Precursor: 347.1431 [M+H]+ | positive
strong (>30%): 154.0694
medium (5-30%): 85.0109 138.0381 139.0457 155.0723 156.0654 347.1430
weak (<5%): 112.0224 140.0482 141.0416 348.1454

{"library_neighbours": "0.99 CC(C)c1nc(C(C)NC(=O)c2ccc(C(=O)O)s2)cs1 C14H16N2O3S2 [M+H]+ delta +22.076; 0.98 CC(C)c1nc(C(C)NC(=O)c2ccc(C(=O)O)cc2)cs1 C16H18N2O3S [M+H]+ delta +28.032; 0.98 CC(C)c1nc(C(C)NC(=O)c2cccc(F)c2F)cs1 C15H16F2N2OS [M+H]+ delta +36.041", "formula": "C18H22N2O3S", "fragments": "154.0694 C8H12NS+, 139.0457 C7H9NS+, 138.0381 C7H8NS+", "rdbe": "9", "groups": "carboxylic acid, amide, benzene ring, thiazole", "smiles": "CC(C)c1nc(C(C)NC(=O)CCc2ccc(C(=O)O)cc2)cs1", "instrument": "Bruker timsTOF Pro 2", "collision_energy": "20/40/60 eV combined", "ccs": "174.5"}
